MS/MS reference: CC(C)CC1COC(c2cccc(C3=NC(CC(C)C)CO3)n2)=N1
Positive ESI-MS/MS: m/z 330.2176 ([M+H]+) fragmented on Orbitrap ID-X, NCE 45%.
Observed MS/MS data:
**ABUNDANT [> 30 %]** 55.0542 83.0854 130.0399 230.1291
**LESS ABUNDANT [5–30 %]** 148.0505 149.0346 160.0506 174.0664 221.1288 330.2178
**LOW ABUNDANCE [≤ 5 %]** 121.0396 147.0552 188.0818
